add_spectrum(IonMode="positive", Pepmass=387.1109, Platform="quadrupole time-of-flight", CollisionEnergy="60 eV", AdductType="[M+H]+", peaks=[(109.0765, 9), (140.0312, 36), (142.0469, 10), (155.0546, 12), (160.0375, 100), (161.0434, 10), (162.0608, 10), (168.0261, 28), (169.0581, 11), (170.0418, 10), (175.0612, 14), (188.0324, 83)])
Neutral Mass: 386.1024
Precursor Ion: C16H18F3N4O2S+
Fragments: 188.0324 C8H5F3NO+; 160.0375 C7H5F3N+; 140.0312 C7H4F2N+
Formula: C16H17F3N4O2S
Rdbe: 9
Groups: amide; pyridine; pyrazole; trifluoromethyl
Smiles: Cc1nc(C(F)(F)F)ccc1C(=O)N1CCS(=O)CC1c1cnn(C)c1
